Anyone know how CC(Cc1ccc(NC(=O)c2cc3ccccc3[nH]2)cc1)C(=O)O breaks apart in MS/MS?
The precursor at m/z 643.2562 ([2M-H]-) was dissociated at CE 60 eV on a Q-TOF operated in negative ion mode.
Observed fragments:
116.0499 / 8%
159.0561 / 7%
178.0868 / 3%
204.0667 / 11%
232.1121 / 3%
234.1299 / 4%
235.0882 / 6%
277.1348 / 7%
278.1197 / 18%
321.1254 / 100%
